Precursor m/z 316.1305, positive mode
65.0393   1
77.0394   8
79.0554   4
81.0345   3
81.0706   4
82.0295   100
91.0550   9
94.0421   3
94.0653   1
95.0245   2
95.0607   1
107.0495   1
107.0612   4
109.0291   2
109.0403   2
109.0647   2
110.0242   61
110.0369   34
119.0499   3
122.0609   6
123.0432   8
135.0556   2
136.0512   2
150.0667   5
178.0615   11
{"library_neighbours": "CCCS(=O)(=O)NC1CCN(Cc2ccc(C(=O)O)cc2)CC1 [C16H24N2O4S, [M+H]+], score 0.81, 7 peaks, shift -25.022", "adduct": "[M+H]+", "neutral_mass": "315.1219", "formula": "C16H17N3O4", "fragments": "178.0615 C8H8N3O2+, 150.0667 C7H8N3O+, 123.0432 C7H7O2+, 110.0369 C4H4N3O+, 91.0550 C7H7+, 82.0295 C4H4NO+, 81.0706 C6H9+, 77.0394 C6H5+", "smiles": "CCOc1ccc(OC(C)c2nnc(-c3ocnc3C)o2)cc1", "name": "2-[1-(4-ethoxyphenoxy)ethyl]-5-(4-methyl-1,3-oxazol-5-yl)-1,3,4-oxadiazole", "instrument": "Bruker timsTOF Pro 2", "collision_energy": "60 eV"}
